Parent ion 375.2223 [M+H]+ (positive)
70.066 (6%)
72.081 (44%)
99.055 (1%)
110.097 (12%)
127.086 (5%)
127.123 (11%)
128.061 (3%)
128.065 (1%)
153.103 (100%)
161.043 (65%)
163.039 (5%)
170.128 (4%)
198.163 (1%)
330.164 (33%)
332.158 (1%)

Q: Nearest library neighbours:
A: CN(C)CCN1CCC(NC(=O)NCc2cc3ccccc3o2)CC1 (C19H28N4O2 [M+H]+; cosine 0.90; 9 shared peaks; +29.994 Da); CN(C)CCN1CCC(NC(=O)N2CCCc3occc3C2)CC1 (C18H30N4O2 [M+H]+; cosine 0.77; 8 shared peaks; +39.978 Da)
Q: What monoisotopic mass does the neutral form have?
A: 374.2140
Q: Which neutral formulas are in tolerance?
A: C20H30N4OS (+2.6 ppm), C16H30N4O6 (-4.0 ppm), C20H33F2O2P (-9.6 ppm); 45 CHNOPSFCl formulas within 10 ppm
Q: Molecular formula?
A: C20H30N4OS
Q: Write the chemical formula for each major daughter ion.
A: 330.164 C18H24N3OS+; 161.043 C10H9S+; 153.103 C8H13N2O+; 110.097 C7H12N+; 72.081 C4H10N+
Q: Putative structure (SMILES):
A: CC(NC(=O)NC1CCN(CCN(C)C)CC1)c1cc2ccccc2s1
Q: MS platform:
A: Bruker timsTOF Pro 2
Q: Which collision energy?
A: 40 eV
Q: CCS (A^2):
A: 189.5
